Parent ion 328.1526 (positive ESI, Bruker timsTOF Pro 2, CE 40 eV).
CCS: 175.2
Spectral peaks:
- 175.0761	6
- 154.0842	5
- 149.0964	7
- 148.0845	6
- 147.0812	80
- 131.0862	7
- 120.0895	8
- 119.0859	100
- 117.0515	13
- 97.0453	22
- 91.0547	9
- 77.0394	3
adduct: [M+H]+
formula: C17H20F3NO2
smiles: Cc1cc2c(cc1C)OC(C(=O)NCC1(C(F)(F)F)CCC1)C2
name: 5,6-dimethyl-N-{[1-(trifluoromethyl)cyclobutyl]methyl}-2,3-dihydro-1-benzofuran-2-carboxamide
